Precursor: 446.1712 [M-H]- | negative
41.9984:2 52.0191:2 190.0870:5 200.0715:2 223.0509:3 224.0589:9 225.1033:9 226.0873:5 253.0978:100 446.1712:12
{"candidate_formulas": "C17H30Cl2F3N5O (+1.2 ppm), C13H32Cl2N9O2P (-2.0 ppm), C25H25N3O5 (-2.1 ppm), C16H32F2N3O5PS (+3.7 ppm); 95 CHNOPSFCl formulas within 5 ppm", "formula": "C25H25N3O5", "fragments": "253.0978 C15H13N2O2-, 226.0873 C14H12NO2-, 225.1033 C14H13N2O-, 224.0589 C13H8N2O2-", "diagnostic_ions": "41.9984 = cyanate", "smiles": "CCN1C(=O)c2cc(NC(=O)NCc3ccc(OC)c(OC)c3)ccc2Oc2ccccc21", "instrument": "Orbitrap ID-X, MSn scans merged into one pseudo-MS2", "collision_energy": "stepped or merged NCE 20/30/40/60"}
